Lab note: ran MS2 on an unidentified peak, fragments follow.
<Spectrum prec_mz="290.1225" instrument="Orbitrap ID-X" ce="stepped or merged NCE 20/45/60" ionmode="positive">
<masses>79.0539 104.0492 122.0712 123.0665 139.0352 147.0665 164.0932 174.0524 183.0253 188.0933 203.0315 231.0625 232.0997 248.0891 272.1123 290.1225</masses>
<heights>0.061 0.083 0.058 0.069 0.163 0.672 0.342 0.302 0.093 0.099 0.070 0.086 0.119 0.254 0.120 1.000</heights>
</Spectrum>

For [M+H]+ the neutral molecule weighs 290.1225 - 1.0073 = 289.1152.
Formula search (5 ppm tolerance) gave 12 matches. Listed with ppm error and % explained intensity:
C11H14F3N5O +0.6 ppm, 75%
C10H21F2NO4S -2.5 ppm, 61%
C12H19NO7 -3.2 ppm, 64%
C14H13F2N5 +4.6 ppm, 63%
Most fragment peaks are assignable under C11H14F3N5O, so it is kept (+0.6 ppm, RDBE 6).
Fragment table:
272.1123 C11H13F3N5+, loss of water (H2O)
232.0997 C11H11FN5+, loss of F2H4O
188.0933 C9H10N5+, loss of C2H5F3O
164.0932 C7H10N5+, loss of C4H5F3O
147.0665 C7H7N4+, loss of C4H8F3NO
Q: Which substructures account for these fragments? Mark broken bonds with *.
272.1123 *CC(CC(F)(F)F)Nc1nc(C)nc2c1cnn2C
164.0932 *Nc1nc(C)nc2c1cnn2C
147.0665 *c1nc(C)nc2c1cnn2C
Formula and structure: C11H14F3N5O; Cc1nc(NC(CO)CC(F)(F)F)c2cnn(C)c2n1
